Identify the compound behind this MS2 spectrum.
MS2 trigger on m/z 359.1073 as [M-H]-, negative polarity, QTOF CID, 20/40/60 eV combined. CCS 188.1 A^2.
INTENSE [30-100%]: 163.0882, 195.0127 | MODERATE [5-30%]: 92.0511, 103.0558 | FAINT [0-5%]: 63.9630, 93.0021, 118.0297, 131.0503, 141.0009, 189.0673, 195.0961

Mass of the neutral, [M-H]- basis: 359.1073 + 1.0073 = 360.1146 Da
Even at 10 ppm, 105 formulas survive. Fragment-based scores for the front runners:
C18H20N2O4S +0.6 ppm, 100%
C11H20N8O2S2 -1.4 ppm, 100%
C15H21FN2O5S -2.6 ppm, 100%
Fragment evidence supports C18H20N2O4S and C11H20N8O2S2 equally; accepted formula C18H20N2O4S at +0.6 ppm with RDBE 10.
So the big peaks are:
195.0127 C9H7O3S-, loss of C9H12N2O
163.0882 C9H11N2O-, loss of C9H8O3S
92.0511 C6H6N-, loss of C12H13NO4S
The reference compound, CCNC(=O)c1cccc(NC(=O)c2ccccc2S(=O)(=O)CC)c1, has the formula C18H20N2O4S.
